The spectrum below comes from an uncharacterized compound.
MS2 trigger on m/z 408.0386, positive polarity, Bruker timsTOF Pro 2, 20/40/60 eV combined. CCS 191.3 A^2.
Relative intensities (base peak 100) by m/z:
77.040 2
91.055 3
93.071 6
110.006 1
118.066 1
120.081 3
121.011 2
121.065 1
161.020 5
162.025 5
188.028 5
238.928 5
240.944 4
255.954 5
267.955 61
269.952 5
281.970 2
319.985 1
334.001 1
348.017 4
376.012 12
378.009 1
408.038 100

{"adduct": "[M+H]+", "neutral_mass": "407.0303", "precursor_ion": "C17H19BrN3O2S+", "fragments": "376.012 C16H15BrN3OS+; 267.955 C9H7BrN3S+; 255.954 C8H7BrN3S+; 240.944 C8H6BrN2S+; 238.928 C8H4BrN2S+; 188.028 C9H6N3S+; 162.025 C8H6N2S+; 93.071 C7H9+", "formula": "C17H18BrN3O2S", "rdbe": "10", "groups": "ester; methoxy; aniline nitrogen; piperidine; thiophene; aryl bromide", "smiles": "COC(=O)C1CC12CCN(c1ccc(-c3ccc(Br)s3)nn1)CC2", "name": "methyl 6-[6-(5-bromothiophen-2-yl)pyridazin-3-yl]-6-azaspiro[2.5]octane-1-carboxylate"}
